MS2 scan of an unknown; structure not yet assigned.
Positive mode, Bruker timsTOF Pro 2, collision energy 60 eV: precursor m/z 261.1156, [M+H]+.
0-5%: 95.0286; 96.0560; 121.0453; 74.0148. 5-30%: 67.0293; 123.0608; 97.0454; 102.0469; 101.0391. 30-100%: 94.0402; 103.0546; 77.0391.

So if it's [M+H]+, the molecule itself is 261.1156 - 1.0073 = 260.1083 Da.
10 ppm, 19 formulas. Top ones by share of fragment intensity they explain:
C10H14F2N4O2 -0.6 ppm, 98%
C11H18FN2O2P -2.6 ppm, 98%
C13H13FN4O +3.8 ppm, 100%
C10H17FN4OS -9.2 ppm, 98%
Since C13H13FN4O explains more fragment intensity than any rival, it was chosen (+3.8 ppm, RDBE 9).
Here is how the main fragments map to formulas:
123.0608 C8H8F+, loss of C5H6N4O
103.0546 C8H7+, loss of C5H7FN4O
101.0391 C8H5+, loss of C5H9FN4O
97.0454 C6H6F+, loss of C7H8N4O
96.0560 C4H6N3+, loss of C9H8FNO
95.0286 C6H4F+, loss of C7H10N4O
94.0402 C4H4N3+, loss of C9H10FNO
77.0391 C6H5+, loss of C7H9FN4O; phenyl
Q: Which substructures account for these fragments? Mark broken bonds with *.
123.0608 *CCc1ccccc1F
103.0546 *CCc1ccccc1*
101.0391 *CCc1ccccc1*
97.0454 *c1ccccc1F
Answer: 3-amino-N-[2-(2-fluorophenyl)ethyl]pyrazine-2-carboxamide; C13H13FN4O; Nc1nccnc1C(=O)NCCc1ccccc1F
